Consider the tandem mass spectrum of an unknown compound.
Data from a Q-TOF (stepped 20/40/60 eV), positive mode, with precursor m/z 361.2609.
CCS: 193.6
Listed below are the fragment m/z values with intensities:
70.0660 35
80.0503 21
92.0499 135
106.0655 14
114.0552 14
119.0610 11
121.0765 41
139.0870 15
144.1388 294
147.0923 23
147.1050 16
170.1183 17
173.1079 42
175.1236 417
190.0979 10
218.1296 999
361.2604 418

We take [M+H]+, so the intact neutral weighs 361.2609 - 1.0073 = 360.2536 Da.
With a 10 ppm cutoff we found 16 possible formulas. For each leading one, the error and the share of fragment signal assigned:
C20H32N4O2 +3.0 ppm, 97%
C10H30F2N10O2 +4.2 ppm, 64%
C15H33ClN8 +5.4 ppm, 47%
C13H29FN10O +7.3 ppm, 24%
C25H32N2 -8.1 ppm, 33%
Fragment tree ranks C20H32N4O2 first (+3.0 ppm, RDBE 7).
Main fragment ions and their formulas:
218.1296 C12H16N3O+, loss of C8H17NO
175.1236 C11H15N2+, loss of C9H18N2O2
173.1079 C11H13N2+, loss of C9H20N2O2
144.1388 C8H18NO+, loss of C12H15N3O
121.0765 C7H9N2+, loss of C13H24N2O2
92.0499 C6H6N+, loss of C14H27N3O2
70.0660 C4H8N+, loss of C16H25N3O2; pyrrolinium (proline/pyrrolidine immonium)
Give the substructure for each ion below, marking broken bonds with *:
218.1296 *C(=O)NC1CCN(Cc2ccncc2)CC1
175.1236 *C1CCN(Cc2ccncc2)CC1
173.1079 *C1CCN(Cc2ccncc2)CC1
144.1388 *N1CCC(OCC(C)C)C1
Confirmed: CC(C)COC1CCN(C(=O)NC2CCN(Cc3ccncc3)CC2)C1 (C20H32N4O2).
